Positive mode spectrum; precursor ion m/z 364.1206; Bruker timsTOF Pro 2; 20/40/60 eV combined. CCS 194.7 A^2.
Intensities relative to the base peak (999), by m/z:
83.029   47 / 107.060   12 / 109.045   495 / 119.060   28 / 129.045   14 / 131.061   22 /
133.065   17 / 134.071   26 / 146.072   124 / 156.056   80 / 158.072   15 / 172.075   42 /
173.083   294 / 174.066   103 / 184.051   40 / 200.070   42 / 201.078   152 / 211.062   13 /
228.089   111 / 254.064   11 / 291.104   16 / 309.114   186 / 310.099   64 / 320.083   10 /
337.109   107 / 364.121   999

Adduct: [M+H]+
Formula: C19H14FN5O2
Smiles: O=C(Cc1ccccc1F)Nc1ccc(-n2ncc3c(=O)[nH]cnc32)cc1
